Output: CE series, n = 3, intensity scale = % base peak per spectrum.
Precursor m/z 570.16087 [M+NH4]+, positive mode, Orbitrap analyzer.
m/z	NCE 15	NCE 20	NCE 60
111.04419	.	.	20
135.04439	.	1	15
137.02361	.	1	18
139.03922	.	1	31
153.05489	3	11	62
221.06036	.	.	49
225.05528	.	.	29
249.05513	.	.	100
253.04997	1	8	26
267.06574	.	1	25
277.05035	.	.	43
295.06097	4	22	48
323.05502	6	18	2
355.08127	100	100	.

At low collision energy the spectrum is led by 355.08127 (C19H15O7+); at high energy, 249.05513 (C16H9O3+) takes over.
- Assigned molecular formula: C28H24O12
- Annotated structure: c1(O)ccc(C2Oc3c(O)ccc(C=CC(=O)OC(Cc4ccc(O)c(O)c4)C(=O)O)c3C2C(=O)OC)cc1O
- Known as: Monomethyl lithospermate
- Has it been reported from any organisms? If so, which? Salvia miltiorrhiza, Lithospermum erythrorhizon
